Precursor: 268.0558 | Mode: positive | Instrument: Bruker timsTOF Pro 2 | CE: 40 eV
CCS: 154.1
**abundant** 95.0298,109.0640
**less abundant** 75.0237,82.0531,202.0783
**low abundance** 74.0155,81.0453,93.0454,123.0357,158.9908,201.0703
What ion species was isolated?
[M+H]+
exact_mass_neutral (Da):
267.0478
Which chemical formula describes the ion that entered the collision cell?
C11H11FN3O2S+
Note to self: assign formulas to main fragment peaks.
95.0298 C6H4F+
Formula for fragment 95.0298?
C6H4F+
Proposed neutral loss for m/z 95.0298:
C5H7N3O2S
Q: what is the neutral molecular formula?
C11H10FN3O2S
In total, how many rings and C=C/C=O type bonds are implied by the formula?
8
Functional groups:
sulfonamide, benzene ring, pyrimidine, aryl fluoride
Proposed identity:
3-fluoro-N-(4-methylpyrimidin-2-yl)benzene-1-sulfonamide
Elucidated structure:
Cc1ccnc(NS(=O)(=O)c2cccc(F)c2)n1
